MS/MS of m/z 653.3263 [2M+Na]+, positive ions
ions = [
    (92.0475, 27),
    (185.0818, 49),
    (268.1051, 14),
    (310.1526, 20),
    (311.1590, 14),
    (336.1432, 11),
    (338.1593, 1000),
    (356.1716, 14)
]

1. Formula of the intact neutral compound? C16H21N5O2
2. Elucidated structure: CCC1CN(C(=O)Cn2nnnc2C(C)C)c2ccccc2O1
3. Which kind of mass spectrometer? Bruker timsTOF Pro 2
4. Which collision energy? 20/40/60 eV combined
5. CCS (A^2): 250.2
